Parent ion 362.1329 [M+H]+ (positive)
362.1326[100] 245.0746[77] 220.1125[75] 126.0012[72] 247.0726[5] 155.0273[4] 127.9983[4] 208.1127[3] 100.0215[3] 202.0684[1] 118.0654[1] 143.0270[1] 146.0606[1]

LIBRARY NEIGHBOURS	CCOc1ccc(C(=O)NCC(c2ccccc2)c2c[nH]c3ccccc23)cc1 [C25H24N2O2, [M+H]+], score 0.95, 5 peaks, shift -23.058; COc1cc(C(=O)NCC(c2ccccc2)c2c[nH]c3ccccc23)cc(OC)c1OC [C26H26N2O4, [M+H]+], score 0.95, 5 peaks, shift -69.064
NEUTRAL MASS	361.1249
FORMULA	C21H19N3OS
PRECURSOR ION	C21H20N3OS+
SMILES	s1cnc(C)c1C(=O)NCC(c1ccccc1)c1c[nH]c2ccccc12
INSTRUMENT	Bruker timsTOF Pro 2
COLLISION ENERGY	20 eV
CCS	189.3
